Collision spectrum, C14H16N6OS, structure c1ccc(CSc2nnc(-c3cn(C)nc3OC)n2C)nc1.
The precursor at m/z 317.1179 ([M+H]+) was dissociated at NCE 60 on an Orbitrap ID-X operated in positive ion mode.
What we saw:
[93.0571,15%] C6H7N+
[110.0600,9%]
[124.0214,100%] C6H6NS+
[133.0508,10%]
[138.0662,8%]
[150.0535,9%]
[152.0817,22%]
[162.0774,8%] C7H8N5+
[179.0802,57%] C7H9N5O+
[182.0492,6%] C6H8N5S+
[194.1037,58%] C8H12N5O+
[196.0652,26%] C7H10N5S+
[207.0576,5%]
[210.0447,8%] C7H8N5OS+
[224.0602,36%] C8H10N5OS+
[225.0680,11%] C8H11N5OS+
